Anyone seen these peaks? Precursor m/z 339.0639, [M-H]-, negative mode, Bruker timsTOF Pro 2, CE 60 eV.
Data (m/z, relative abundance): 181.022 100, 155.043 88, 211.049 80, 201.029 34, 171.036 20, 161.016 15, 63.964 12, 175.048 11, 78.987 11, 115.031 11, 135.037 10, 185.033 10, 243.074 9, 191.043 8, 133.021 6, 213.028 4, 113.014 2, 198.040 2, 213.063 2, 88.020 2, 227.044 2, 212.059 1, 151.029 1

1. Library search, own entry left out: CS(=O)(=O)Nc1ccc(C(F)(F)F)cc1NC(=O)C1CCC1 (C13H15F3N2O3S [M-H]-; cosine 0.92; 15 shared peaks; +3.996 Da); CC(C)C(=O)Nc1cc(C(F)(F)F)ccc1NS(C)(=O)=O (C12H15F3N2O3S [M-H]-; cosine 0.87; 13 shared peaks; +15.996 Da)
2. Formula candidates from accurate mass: C12H15F3N2O4S (+2.1 ppm), C9H13F5N2O6 (+5.3 ppm), C10H13ClN10S (-6.5 ppm); 117 CHNOPSFCl formulas within 10 ppm
3. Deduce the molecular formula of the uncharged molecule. C12H15F3N2O4S
4. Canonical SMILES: O(C)C(C)C(=O)Nc1cc(C(F)(F)F)ccc1NS(C)(=O)=O
5. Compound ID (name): N-[2-methanesulfonamido-5-(trifluoromethyl)phenyl]-2-methoxypropanamide
